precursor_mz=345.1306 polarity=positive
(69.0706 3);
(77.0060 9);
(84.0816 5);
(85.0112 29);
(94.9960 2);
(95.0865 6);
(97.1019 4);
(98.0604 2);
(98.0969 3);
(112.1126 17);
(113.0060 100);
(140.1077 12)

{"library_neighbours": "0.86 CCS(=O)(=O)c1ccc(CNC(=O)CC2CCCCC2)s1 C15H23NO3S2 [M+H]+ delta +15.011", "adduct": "[M+H]+", "formula": "C15H24N2O3S2", "fragments": "140.1077 C8H14NO+; 112.1126 C7H14N+; 95.0865 C7H11+; 85.0112 C4H5S+; 77.0060 C2H5OS+", "rdbe": "5", "smiles": "C(=O)(NCc1ccc(S(=O)(=O)CC)s1)N1CCCCCC1C", "instrument": "Bruker timsTOF Pro 2", "collision_energy": "60 eV", "ccs": "183.9"}
